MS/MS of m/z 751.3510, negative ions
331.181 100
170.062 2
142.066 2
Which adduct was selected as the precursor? [2M-H]-. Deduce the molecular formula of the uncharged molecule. C23H24N2O3. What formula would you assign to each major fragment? 331.181 C22H23N2O-. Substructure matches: carboxylic acid, amide, benzene ring, indole, piperidine. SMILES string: Cc1cccc2c(CC(=O)N3CCC(C(=O)O)(c4ccccc4)CC3)c[nH]c12. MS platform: Bruker timsTOF Pro 2. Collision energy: 60 eV. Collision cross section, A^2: 270.9.
